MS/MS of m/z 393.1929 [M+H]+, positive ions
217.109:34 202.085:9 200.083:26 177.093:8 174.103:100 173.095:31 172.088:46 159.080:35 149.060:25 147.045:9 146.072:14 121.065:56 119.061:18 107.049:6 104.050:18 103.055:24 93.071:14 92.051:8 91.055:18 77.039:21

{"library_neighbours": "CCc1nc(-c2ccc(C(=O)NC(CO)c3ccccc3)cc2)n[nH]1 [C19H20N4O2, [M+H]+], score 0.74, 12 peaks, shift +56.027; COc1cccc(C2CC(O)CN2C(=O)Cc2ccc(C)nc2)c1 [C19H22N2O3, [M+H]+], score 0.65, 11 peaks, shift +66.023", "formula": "C22H24N4O3", "fragments": "174.103 C10H12N3+, 172.088 C10H10N3+, 121.065 C8H9O+", "groups": "amide; benzene ring", "smiles": "CCOc1ccc2c(c1)C(NC(=O)c1ccc(-c3n[nH]c(CC)n3)cc1)CCO2", "instrument": "Bruker timsTOF Pro 2", "collision_energy": "60 eV", "ccs": "211.5"}
